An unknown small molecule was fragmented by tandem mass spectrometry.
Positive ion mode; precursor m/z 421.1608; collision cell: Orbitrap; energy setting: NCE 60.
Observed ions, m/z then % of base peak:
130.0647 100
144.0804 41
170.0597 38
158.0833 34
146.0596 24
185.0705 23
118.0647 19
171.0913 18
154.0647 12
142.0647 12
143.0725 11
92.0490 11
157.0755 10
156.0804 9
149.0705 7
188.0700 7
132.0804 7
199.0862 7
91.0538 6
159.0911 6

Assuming [M+H]+, what neutral mass results? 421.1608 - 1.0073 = 420.1535 Da.
My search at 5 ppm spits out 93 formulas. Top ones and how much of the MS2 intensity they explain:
C15H21N10O3P -0.1 ppm, 100%
C16H20F4N6O3 +0.5 ppm, 100%
C16H21ClN10O2 -0.5 ppm, 100%
C20H24N2O8 +0.6 ppm, 100%
C21H20N6O4 -2.6 ppm, 100%
Coverage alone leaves C21H20N6O4 and C20H24N2O8 tied. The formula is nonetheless C21H20N6O4 (-2.6 ppm, RDBE 15).
The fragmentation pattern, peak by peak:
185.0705 C11H9N2O+, loss of C10H12N4O3
170.0597 C11H8NO+, loss of C10H13N5O3
158.0833 C10H10N2+, loss of C11H11N4O4
144.0804 C10H10N+, loss of C11H11N5O4
130.0647 C9H8N+, loss of C12H13N5O4; indolylmethyl (quinolinium)
The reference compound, Cn1nnc(-c2ccc(OCC(=O)NC(Cc3c[nH]c4ccccc34)C(=O)O)cc2)n1, has the formula C21H20N6O4.
